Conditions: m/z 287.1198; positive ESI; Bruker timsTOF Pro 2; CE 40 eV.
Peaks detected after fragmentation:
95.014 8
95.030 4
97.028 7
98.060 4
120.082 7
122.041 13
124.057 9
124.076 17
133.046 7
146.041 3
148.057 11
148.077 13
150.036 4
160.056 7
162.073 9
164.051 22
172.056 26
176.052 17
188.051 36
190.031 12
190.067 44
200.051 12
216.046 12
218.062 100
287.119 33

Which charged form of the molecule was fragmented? [M+H]+. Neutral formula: C16H15FN2O2. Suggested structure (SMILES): Fc1ccc(-n2cc(C(=O)N3CCCC3)ccc2=O)cc1.
